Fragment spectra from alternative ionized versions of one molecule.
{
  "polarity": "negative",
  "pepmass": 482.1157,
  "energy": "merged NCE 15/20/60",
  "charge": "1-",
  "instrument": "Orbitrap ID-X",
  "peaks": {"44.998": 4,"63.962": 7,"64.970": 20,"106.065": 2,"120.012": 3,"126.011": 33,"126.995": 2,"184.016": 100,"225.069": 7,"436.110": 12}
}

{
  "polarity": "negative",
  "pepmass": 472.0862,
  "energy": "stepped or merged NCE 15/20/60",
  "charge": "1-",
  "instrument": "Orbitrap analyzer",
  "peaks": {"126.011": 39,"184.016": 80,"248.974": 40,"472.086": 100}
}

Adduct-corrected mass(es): 437.1175 from 482.1157 as [M+HCOO]-, 437.1168 from 472.0862 as [M+Cl]-.
Provide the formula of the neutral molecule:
C20H24ClN3O4S
Assign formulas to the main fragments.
from the [M+HCOO]- precursor, 436.110 C20H23ClN3O4S-; 184.016 C8H7ClNO2-; 64.970 HO2S-; 63.962 O2S-
Which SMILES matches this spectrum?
O=C(COc1ccc(Cl)cc1)NCCS(=O)(=O)N1CCN(c2ccccc2)CC1
